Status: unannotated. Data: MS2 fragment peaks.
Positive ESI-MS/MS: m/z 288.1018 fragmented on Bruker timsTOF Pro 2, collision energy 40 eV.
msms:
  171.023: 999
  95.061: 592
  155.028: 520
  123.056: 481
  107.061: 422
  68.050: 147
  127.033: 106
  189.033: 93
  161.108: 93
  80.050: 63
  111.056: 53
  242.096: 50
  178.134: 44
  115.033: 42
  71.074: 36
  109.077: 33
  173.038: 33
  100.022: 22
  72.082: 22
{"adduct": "[M+H]+", "fragments": "171.023 C6H7N2O2S+, 155.028 C6H7N2OS+, 95.061 C5H7N2+", "formula": "C11H17N3O4S", "rdbe": "5", "groups": "carboxylic acid; sulfonamide; imidazole", "name": "3-methyl-2-{5H,6H,7H-pyrrolo[1,2-a]imidazole-3-sulfonamido}butanoic acid", "smiles": "CC(C)C(NS(=O)(=O)c1cnc2n1CCC2)C(=O)O"}
